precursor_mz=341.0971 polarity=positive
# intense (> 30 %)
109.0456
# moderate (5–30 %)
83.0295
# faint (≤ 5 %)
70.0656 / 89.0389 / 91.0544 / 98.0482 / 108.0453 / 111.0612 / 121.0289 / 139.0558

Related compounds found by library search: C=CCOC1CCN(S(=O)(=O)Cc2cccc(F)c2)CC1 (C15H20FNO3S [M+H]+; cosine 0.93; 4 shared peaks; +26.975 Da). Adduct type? [M+H]+. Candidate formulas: C15H17FN2O4S (+1.5 ppm), C15H20ClF3OS (+6.7 ppm), C11H19ClFN4O3P (+9.1 ppm); 98 CHNOPSFCl formulas within 10 ppm. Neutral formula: C15H17FN2O4S. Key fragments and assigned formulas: 109.0456 C7H6F+; 83.0295 C5H4F+. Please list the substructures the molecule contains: amide; methoxy; benzene ring; aryl fluoride. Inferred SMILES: COc1ccc(F)cc1CS(=O)C(C)C(=O)Nc1cc(C)no1. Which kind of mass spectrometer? Bruker timsTOF Pro 2. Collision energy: 60 eV. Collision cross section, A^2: 176.4.
